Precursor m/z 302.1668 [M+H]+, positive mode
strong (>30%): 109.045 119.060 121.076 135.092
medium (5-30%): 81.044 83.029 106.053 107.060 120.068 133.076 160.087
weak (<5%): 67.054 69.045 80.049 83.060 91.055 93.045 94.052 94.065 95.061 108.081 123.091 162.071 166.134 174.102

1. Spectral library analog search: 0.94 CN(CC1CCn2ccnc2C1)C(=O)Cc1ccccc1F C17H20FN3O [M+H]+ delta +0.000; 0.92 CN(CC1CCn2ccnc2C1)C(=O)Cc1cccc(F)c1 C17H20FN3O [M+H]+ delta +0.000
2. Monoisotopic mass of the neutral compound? 301.1590
3. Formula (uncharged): C17H20FN3O
4. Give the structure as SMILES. CN(CC1CCn2ccnc2C1)C(=O)Cc1ccc(F)cc1
5. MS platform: Bruker timsTOF Pro 2
6. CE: 60 eV
7. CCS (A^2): 164.2
